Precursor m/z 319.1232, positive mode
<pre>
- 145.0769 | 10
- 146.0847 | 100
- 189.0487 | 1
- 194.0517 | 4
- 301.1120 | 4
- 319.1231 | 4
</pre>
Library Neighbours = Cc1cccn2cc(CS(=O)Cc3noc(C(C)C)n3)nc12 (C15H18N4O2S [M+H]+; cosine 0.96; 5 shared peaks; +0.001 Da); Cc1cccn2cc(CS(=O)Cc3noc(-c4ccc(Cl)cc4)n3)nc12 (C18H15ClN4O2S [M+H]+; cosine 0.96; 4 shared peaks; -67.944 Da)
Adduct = [M+H]+
Candidate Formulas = C15H18N4O2S (+2.8 ppm), C10H19ClN8S (+5.4 ppm), C8H18F3N6O2P (-6.8 ppm), C10H18F4N4OS (+6.8 ppm), C8H21ClFN6O2P (+7.3 ppm); 58 CHNOPSFCl formulas within 10 ppm
Formula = C15H18N4O2S
Fragments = 301.1120 C15H17N4OS+; 194.0517 C9H10N2OS+; 146.0847 C9H10N2+; 145.0769 C9H9N2+
Smiles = CCCc1nc(CS(=O)Cc2cn3cccc(C)c3n2)no1
Instrument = Bruker timsTOF Pro 2
Collision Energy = 20 eV
Ccs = 175.4
